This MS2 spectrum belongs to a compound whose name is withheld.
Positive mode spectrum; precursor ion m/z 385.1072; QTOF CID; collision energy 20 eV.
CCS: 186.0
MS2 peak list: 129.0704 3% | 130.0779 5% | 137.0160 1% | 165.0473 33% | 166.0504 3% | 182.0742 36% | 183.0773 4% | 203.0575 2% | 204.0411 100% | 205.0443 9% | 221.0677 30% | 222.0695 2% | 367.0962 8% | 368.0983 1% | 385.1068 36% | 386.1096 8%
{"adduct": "[M+H]+", "formula": "C19H17ClN4O3", "smiles": "Cc1cc(C(=O)NCC2(c3cccc(Cl)c3)CC2)nc2nc(O)[nH]c(=O)c12"}
